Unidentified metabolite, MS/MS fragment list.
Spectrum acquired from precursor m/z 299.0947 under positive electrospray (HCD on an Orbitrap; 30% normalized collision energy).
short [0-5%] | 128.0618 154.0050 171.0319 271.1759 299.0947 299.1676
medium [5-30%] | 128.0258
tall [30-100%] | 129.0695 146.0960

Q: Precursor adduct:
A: [M+H-H2O]+
Q: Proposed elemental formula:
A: C17H17ClN2O2
Q: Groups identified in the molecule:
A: alcohol, urea, benzene ring, aryl chloride
Q: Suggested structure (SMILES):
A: O=C(NCC1(O)CCc2ccccc21)Nc1ccccc1Cl
